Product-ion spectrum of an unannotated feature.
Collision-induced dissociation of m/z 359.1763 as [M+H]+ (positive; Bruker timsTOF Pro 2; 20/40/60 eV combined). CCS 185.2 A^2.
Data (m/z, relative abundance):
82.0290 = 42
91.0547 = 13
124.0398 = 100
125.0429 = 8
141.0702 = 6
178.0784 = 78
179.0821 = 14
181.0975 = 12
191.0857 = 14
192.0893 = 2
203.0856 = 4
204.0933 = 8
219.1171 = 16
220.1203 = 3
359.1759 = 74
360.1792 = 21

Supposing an [M+H]+ ion, M works out to 359.1763 - 1.0073 = 358.1690 Da.
66 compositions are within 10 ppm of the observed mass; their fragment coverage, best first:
C14H24FN6O2P +2.2 ppm, 91%
C23H22N2O2 +2.5 ppm, 91%
C13H20F2N8O2 +3.6 ppm, 91%
Fragment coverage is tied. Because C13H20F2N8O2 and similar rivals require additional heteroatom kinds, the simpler C23H22N2O2 is chosen (+2.5 ppm; RDBE 14).
Breaking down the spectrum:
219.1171 C17H15+, loss of C6H8N2O2
191.0857 C15H11+, loss of C8H12N2O2
181.0975 C9H13N2O2+, loss of C14H10
178.0784 C14H10+, loss of C9H13N2O2
124.0398 C6H6NO2+, loss of C17H17N
91.0547 C7H7+, loss of C16H16N2O2; benzyl/tropylium
82.0290 C4H4NO+, loss of C19H19NO
Fragments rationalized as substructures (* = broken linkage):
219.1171 *CC1CC2c3ccccc3C1c1ccccc12
191.0857 *CC1c2ccccc2C(*)c2ccccc21
181.0975 *CC(*)CNC(=O)c1c(C)noc1C
178.0784 *C1c2ccccc2C(*)c2ccccc21
Record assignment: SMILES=Cc1noc(C)c1C(=O)NCC1CC2c3ccccc3C1c1ccccc12; formula=C23H22N2O2
